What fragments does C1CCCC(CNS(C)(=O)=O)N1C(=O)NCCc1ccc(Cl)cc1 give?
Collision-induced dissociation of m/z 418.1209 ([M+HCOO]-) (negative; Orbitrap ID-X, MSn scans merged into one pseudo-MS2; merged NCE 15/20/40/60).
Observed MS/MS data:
191.0859:999[C7H15N2O2S-] 372.1149:415[C16H23ClN3O3S-] 64.9702:256[HO2S-] 91.9812:214[CH2NO2S-] 63.9623:200[O2S-] 78.9858:183[CH3O2S-] 93.9968:55[CH4NO2S-]
